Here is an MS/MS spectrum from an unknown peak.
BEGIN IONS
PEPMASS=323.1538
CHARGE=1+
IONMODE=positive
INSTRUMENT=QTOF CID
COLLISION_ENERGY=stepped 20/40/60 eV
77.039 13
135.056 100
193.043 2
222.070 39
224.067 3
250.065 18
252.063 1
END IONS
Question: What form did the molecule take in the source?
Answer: [M+H]+
Question: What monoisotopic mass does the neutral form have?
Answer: 322.1463
Question: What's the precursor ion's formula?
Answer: C15H23N4O2S+
Question: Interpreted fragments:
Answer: 250.065 C11H12N3O2S+; 222.070 C10H12N3OS+; 135.056 C7H7N2O+
Question: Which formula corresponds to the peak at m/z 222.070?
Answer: C10H12N3OS+
Question: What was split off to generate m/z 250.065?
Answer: C4H11N
Question: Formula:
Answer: C15H22N4O2S
Question: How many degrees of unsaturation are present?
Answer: 7
Question: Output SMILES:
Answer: CC(C)(C)NC(=O)C1CSCN1C(=O)c1cc(C2CC2)[nH]n1
